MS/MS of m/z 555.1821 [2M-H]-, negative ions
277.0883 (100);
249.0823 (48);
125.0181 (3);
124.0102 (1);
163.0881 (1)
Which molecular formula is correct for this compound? C11H14N6OS
What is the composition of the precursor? C22H27N12O2S2-
Fragment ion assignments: 277.0883 C11H13N6OS-
Propose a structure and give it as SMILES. CC(C(=O)NCc1nc(-c2nn[nH]n2)cs1)C1CC1
Instrument: Bruker timsTOF Pro 2
Which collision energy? 20/40/60 eV combined
Collision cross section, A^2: 231.4
